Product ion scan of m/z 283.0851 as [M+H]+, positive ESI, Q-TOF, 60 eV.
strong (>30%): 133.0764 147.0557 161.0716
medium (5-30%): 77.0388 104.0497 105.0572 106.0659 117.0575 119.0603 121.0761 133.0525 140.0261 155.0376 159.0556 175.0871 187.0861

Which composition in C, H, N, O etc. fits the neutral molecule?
C13H15ClN2O3
Enter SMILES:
COCC(=O)Nc1ccc(N2CCCC2=O)c(Cl)c1
